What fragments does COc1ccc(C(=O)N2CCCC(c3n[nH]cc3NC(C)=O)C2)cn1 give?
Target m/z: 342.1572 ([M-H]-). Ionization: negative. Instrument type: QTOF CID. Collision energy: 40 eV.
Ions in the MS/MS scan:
mz,intensity,formula
178.0989,100,C9H12N3O-
136.0879,47,C7H10N3-
190.0989,37,C10H12N3O-
151.0515,24,C7H7N2O2-
342.1576,22,C17H20N5O3-
148.0877,12,C8H10N3-
123.0434,10,
241.1100,9,C13H13N4O-
205.1091,8,C10H13N4O-
132.0567,8,C7H6N3-
283.1213,7,C15H15N4O2-
82.0412,7,C3H4N3-
108.0206,7,C4H2N3O-
133.0404,6,C7H5N2O-
191.0963,6,
124.0509,5,C5H6N3O-
300.1476,5,C15H18N5O2-
108.0452,5,C6H6NO-
119.0609,4,C7H7N2-
163.0982,4,C8H11N4-
